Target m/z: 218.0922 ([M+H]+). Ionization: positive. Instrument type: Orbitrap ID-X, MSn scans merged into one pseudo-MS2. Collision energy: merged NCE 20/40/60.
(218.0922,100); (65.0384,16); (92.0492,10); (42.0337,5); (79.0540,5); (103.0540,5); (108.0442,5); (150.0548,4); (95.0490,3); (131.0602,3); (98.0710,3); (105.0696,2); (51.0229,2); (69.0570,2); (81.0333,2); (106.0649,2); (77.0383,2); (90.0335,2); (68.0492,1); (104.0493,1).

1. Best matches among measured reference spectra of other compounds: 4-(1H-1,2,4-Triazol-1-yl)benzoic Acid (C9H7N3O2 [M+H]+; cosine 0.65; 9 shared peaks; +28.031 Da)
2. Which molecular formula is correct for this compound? C11H11N3O2
3. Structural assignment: Cc1nc(C)n(-c2ccc(C(=O)O)cc2)n1
